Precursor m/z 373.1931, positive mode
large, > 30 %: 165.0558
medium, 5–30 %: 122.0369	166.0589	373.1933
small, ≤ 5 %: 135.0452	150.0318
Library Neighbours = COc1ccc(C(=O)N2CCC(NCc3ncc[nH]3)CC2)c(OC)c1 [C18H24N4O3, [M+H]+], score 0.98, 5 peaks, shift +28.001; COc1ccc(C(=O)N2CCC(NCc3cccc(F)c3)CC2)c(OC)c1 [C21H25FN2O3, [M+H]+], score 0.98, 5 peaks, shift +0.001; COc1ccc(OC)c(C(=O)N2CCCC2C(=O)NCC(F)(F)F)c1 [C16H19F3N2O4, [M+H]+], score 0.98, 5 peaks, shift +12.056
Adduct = [M+H]+
Neutral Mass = 372.1849
Candidate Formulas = C13H27ClF2N6O2 (+1.7 ppm), C21H25FN2O3 (+2.4 ppm), C21H25F5 (-4.9 ppm); 68 CHNOPSFCl formulas within 10 ppm
Formula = C21H25FN2O3
Smiles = COc1ccc(C(=O)N2CCC(NCc3ccccc3F)CC2)c(OC)c1
Instrument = Bruker timsTOF Pro 2
Collision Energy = 20/40/60 eV combined
Ccs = 185.1
